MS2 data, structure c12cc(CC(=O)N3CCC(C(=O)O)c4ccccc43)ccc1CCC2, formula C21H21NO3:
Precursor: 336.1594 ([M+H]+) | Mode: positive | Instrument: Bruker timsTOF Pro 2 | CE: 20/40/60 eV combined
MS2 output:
91.0546 18
115.0546 7
116.0624 10
117.0591 4
129.0704 5
131.0862 100
132.0818 48
178.0871 41
290.1548 2
336.1601 16
CCS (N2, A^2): 181.1
